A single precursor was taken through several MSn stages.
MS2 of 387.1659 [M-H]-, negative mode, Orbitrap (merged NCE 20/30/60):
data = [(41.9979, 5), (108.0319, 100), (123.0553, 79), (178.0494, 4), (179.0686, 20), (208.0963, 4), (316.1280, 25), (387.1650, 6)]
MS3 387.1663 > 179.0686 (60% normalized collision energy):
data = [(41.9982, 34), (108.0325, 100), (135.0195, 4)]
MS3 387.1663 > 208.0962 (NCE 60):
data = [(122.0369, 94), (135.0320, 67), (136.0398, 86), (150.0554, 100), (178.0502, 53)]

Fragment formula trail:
C19H23N4O5- -(C10H11O3)-> C9H12N4O2-
1. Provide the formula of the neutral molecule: C19H24N4O5
2. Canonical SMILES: CCNC(=O)Nc1ccc(OCC(=O)NCc2cc(OC)cc(OC)c2)nc1
3. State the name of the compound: N-[(3,5-DIMETHOXYPHENYL)METHYL]-2-({5-[(ETHYLCARBAMOYL)AMINO]PYRIDIN-2-YL}OXY)ACETAMIDE
